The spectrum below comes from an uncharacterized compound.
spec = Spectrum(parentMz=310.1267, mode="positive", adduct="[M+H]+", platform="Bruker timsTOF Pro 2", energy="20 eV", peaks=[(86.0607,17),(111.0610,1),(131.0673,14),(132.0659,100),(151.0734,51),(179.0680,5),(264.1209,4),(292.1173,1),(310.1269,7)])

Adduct [M+H]+ -> M = 310.1267 - 1.0073 = 309.1194 Da
Only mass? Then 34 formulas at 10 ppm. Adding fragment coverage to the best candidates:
C13H18F3NO4 +2.0 ppm, 100%
C9H20N5O5P -2.5 ppm, 99%
C11H15N7O4 +2.8 ppm, 99%
C10H20ClN5O4 -3.1 ppm, 99%
C16H17F2NO3 +5.7 ppm, 100%
Candidates C13H18F3NO4 and C16H17F2NO3 explain the spectrum equally; C13H18F3NO4 is correct (+2.0 ppm, RDBE 4).
So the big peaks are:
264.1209 C12H17F3NO2+, loss of formic acid (or H2O + CO) (CH2O2)
179.0680 C8H10F3O+, loss of C5H9NO3
151.0734 C7H10F3+, loss of C6H9NO4
132.0659 C5H10NO3+, loss of C8H9F3O
131.0673 C7H9F2+, loss of C6H10FNO4
86.0607 C4H8NO+, loss of C9H11F3O3
Structural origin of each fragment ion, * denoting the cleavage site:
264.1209 *C1COCCN1C(=O)C1CCCC(C(F)(F)F)C1
179.0680 *C(=O)C1CCCC(C(F)(F)F)C1
151.0734 *C1CCCC(C(F)(F)F)C1
132.0659 *N1CCOCC1C(=O)O
Our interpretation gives 4-[3-(trifluoromethyl)cyclohexanecarbonyl]morpholine-3-carboxylic acid (C13H18F3NO4): O=C(O)C1COCCN1C(=O)C1CCCC(C(F)(F)F)C1
